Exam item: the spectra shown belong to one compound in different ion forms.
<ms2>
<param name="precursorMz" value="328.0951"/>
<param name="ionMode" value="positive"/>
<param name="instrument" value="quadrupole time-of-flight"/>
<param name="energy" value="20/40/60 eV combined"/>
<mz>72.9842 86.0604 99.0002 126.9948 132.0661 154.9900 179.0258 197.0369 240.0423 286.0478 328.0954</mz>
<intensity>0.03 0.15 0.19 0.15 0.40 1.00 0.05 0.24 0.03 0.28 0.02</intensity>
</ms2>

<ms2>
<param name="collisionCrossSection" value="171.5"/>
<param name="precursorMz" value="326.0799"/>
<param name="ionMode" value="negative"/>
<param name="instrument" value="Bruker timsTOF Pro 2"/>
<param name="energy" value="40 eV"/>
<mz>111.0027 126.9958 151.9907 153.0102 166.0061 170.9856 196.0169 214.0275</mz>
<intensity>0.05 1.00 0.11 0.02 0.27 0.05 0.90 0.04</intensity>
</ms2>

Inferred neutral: 327.0878 from 328.0951 as [M+H]+, 327.0872 from 326.0799 as [M-H]-
Formula: C15H18ClNO5
Fragments: from the [M+H]+ precursor, 286.0478 C12H13ClNO5+; 197.0369 C10H10ClO2+; 154.9900 C7H4ClO2+; 132.0661 C5H10NO3+; 99.0002 C5H4Cl+
Smiles: CC(C)Oc1ccc(Cl)cc1C(=O)N1CCOC(C(=O)O)C1
